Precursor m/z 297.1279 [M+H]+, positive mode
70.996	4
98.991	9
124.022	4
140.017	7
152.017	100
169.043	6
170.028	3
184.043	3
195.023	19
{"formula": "C14H20N2O3S", "precursor_ion": "C14H21N2O3S+", "smiles": "C(=O)(OC)c1nc(CCNC(=O)C(C)C2CC2)sc1C", "instrument": "Bruker timsTOF Pro 2", "collision_energy": "40 eV"}
